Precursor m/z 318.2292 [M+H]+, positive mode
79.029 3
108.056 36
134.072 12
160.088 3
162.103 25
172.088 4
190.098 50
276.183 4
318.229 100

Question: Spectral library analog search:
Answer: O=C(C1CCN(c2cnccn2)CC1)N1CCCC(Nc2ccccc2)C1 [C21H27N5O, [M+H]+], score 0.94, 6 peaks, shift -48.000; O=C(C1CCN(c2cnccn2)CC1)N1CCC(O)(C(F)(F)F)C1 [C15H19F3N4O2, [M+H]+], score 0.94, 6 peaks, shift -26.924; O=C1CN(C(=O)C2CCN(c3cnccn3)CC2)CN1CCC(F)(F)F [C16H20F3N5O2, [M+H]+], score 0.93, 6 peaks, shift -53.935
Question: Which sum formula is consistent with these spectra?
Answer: C17H27N5O
Question: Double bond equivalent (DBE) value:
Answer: 7
Question: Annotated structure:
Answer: CC1CN(C(=O)C2CCN(c3cnccn3)CC2)CC1N(C)C
Question: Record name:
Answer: N,N,4-trimethyl-1-[1-(pyrazin-2-yl)piperidine-4-carbonyl]pyrrolidin-3-amine
Question: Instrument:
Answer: Bruker timsTOF Pro 2
Question: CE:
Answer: stepped 20/40/60 eV
Question: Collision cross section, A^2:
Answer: 180.2
